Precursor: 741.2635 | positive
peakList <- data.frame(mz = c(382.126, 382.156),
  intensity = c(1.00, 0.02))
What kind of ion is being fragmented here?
[2M+Na]+
Top-ranked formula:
C19H21NO6
Which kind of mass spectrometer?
Bruker timsTOF Pro 2
Collision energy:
20/40/60 eV combined
CCS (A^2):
243.6
